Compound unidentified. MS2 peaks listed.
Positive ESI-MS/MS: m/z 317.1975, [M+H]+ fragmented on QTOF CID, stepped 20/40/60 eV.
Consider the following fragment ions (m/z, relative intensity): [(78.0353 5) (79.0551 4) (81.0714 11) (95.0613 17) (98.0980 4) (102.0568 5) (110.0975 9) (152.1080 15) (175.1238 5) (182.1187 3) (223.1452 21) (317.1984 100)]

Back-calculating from [M+H]+, 317.1975 - 1.0073 yields a neutral mass of 316.1902 Da.
We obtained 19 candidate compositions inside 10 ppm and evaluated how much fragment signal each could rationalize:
C17H24N4O2 +0.9 ppm, 100%
C14H25FN4O3 -2.7 ppm, 95%
C15H29N2O3P -4.3 ppm, 95%
C15H23F3N4 +8.7 ppm, 95%
C13H20N10 +9.4 ppm, 95%
Selected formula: C17H24N4O2 (error +0.9 ppm, RDBE 8).
Identify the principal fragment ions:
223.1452 C12H19N2O2+, loss of C5H6N2
175.1238 C11H15N2+, loss of C6H10N2O2
152.1080 C9H14NO+, loss of C8H11N3O
110.0975 C7H12N+, loss of C10H13N3O2
98.0980 C6H12N+, loss of C11H13N3O2
95.0613 C5H7N2+, loss of C12H18N2O2
81.0714 C6H9+, loss of C11H16N4O2
79.0551 C6H7+, loss of C11H18N4O2
78.0353 C5H4N+, loss of C12H21N3O2
Possible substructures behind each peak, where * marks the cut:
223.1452 *C1CCC(NC(=O)C2CN(C(C)=O)C2)CC1
175.1238 *C1CCC(Nc2ccccn2)CC1
95.0613 *Nc1ccccn1
81.0714 *C1CCC(*)CC1
Everything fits CC(=O)N1CC(C(=O)NC2CCC(Nc3ccccn3)CC2)C1, a C17H24N4O2 molecule.
